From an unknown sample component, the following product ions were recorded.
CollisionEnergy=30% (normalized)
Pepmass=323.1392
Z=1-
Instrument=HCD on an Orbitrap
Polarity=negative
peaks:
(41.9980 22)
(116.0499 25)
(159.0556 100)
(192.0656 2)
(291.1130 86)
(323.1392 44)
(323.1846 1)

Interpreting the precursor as [M-H]- gives M = 323.1392 + 1.0073, i.e. 324.1465 Da.
Within 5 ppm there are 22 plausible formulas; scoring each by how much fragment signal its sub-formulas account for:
C14H21ClN6O -0.2 ppm, 63%
C13H21N6O2P +0.4 ppm, 63%
C12H17FN8O2 +1.9 ppm, 63%
C19H20N2O3 -2.8 ppm, 100%
C12H20N8OS -4.9 ppm, 99%
The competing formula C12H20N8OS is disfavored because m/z 192.0656, explained by C19H20N2O3 as C10H10NO3-, is not a subformula ion of it.
Most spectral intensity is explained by C19H20N2O3; it sits at -2.8 ppm with RDBE 11.
Sub-formulas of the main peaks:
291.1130 C18H15N2O2-, loss of methanol (CH4O)
159.0556 C9H7N2O-, loss of C10H12O2
116.0499 C8H6N-, loss of C11H13NO3
41.9980 CNO-, loss of C18H19NO2; cyanate
Likely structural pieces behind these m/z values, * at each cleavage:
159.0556 *NC(=O)c1cc2ccccc2[nH]1
116.0499 *c1cc2ccccc2[nH]1
Conclusion: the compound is COc1cccc(C(CNC(=O)c2cc3ccccc3[nH]2)OC)c1, formula C19H20N2O3.
